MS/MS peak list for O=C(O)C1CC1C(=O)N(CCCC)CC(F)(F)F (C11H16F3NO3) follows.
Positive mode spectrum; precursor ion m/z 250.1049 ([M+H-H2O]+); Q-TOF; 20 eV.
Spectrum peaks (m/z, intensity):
major (>30%):
194.0429 [C7H7F3NO2+]	250.1055 [C11H15F3NO2+]	174.0367 [C7H6F2NO2+]
moderate (5-30%):
146.0417 [C6H6F2NO+]
minor (<5%):
166.0484 [C6H7F3NO+]
Ion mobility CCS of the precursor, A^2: 148.6
